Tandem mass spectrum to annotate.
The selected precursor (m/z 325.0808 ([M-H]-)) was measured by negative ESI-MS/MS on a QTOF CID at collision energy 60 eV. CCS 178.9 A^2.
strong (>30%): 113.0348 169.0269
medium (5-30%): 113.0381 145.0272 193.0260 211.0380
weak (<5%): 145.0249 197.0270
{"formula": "C15H13F3N2O3", "smiles": "CNC(=O)CNC(=O)c1ccc(-c2cccc(C(F)(F)F)c2)o1"}
